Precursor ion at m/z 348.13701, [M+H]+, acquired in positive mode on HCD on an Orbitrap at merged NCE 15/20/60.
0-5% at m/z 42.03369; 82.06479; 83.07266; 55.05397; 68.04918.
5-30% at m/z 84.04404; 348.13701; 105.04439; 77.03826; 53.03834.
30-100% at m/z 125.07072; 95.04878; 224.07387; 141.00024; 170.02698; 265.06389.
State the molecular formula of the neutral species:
C17H21N3O3S
Groups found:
sulfonamide, benzene ring, piperidine, pyrimidine
Structure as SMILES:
Cc1cc(OC2CCN(S(=O)(=O)c3ccccc3)CC2)nc(C)n1
